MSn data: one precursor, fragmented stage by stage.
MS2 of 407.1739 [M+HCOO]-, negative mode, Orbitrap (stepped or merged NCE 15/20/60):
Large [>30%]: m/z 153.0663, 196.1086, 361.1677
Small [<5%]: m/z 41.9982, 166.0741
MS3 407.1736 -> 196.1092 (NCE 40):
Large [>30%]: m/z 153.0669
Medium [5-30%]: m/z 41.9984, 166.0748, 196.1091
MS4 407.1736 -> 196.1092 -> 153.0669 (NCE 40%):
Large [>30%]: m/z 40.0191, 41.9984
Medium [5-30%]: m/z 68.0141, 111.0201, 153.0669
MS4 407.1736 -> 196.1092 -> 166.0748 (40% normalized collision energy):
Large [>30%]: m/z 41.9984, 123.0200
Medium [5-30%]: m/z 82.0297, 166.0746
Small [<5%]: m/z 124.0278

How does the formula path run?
C19H24FN4O5- -(C10H10FNO3)-> C9H14N3O2- -(C2H5N)-> C7H9N2O2-
C19H24FN4O5- -(C10H10FNO3)-> C9H14N3O2- -(CH4N)-> C8H10N2O2-
Based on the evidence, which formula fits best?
C18H23FN4O3
Any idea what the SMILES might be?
CCc1ccc(NC(=O)N2CCC3(C2)NC(=O)N(C(C)C)C3=O)cc1F
